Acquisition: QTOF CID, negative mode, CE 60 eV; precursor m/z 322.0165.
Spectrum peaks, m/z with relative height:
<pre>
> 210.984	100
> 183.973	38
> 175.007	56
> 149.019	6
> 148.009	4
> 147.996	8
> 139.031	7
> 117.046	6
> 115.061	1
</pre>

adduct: [M-H]-
fragments: 210.984 C9H5Cl2N2-; 175.007 C9H4ClN2-; 139.031 C9H3N2-
formula: C14H11Cl2N3O2
rdbe: 10
smiles: N1CC(C(=O)Nc2ccc3c(Cl)ccc(Cl)c3n2)CC1=O
